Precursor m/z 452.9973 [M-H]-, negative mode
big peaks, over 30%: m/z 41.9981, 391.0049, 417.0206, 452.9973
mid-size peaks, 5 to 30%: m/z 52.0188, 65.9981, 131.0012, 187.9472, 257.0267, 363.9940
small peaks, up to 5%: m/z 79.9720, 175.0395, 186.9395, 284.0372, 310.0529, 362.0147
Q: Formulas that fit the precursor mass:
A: C19H7F5N2O4S (-0.2 ppm), C24H7FN2O5S (-3.1 ppm), C18H15ClN2O6S2 (-3.1 ppm), C26H11ClO4S (-4.6 ppm); 213 CHNOPSFCl formulas within 5 ppm
Q: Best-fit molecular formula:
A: C18H15ClN2O6S2
Q: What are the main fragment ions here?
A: 417.0206 C18H13N2O6S2-; 131.0012 C4H4ClN2O-; 52.0188 C3H2N-
Q: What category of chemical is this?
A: Benzodioxoles
Q: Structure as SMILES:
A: Cc1cc2c(cc1CC(=O)c1sccc1S(=O)(=O)Nc1onc(C)c1Cl)OCO2
Q: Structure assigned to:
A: Sitaxsentan
Q: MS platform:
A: Orbitrap ID-X
Q: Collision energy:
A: stepped or merged NCE 20/30/60
